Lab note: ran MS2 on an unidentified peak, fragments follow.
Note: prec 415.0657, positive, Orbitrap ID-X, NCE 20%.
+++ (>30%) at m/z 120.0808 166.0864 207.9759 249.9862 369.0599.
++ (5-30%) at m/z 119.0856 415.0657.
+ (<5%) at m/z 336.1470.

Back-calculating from [M+H]+, 415.0657 - 1.0073 yields a neutral mass of 414.0584 Da.
Allowing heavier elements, C20H19BrN2O3 fits at +1.3 ppm (RDBE 12).
Product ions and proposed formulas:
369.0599 C19H18BrN2O+, loss of formic acid (or H2O + CO) (CH2O2)
336.1470 C20H20N2O3+, loss of a bromine radical (Br)
249.9862 C11H9BrNO+, loss of C9H11NO2
207.9759 C9H7BrN+, loss of C11H13NO3
166.0864 C9H12NO2+, loss of C11H8BrNO
120.0808 C8H10N+, loss of C12H10BrNO3; phenylalanine immonium
Pieces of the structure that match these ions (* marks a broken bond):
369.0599 *C(Cc1ccccc1)NC(=O)CCn1ccc2c(Br)cccc21
336.1470 *c1cccc2c1ccn2CCC(=O)NC(Cc1ccccc1)C(=O)O
249.9862 *C(=O)CCn1ccc2c(Br)cccc21
207.9759 *Cn1ccc2c(Br)cccc21
Note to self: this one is O=C(CCn1ccc2c(Br)cccc21)NC(Cc1ccccc1)C(=O)O, C20H19BrN2O3.
Compound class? Amino acids, peptides, and analogues
